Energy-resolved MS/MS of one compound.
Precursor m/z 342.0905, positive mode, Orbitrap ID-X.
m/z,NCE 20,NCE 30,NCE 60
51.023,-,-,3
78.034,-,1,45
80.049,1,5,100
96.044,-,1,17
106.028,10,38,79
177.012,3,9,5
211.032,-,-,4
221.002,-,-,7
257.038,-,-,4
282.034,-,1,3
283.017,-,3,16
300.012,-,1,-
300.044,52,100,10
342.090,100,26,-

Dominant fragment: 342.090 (C17H16N3O3S+) at low energy, 80.049 (C5H6N+) at high energy.
Question: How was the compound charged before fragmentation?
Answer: [M+H]+
Question: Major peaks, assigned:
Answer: 300.044 C14H10N3O3S+, 283.017 C14H7N2O3S+, 106.028 C6H4NO+, 80.049 C5H6N+, 78.034 C5H4N+
Question: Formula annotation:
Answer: C17H15N3O3S
Question: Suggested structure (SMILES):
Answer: CC(C)OC(=O)c1ccc2nc(NC(=O)c3cccnc3)sc2c1
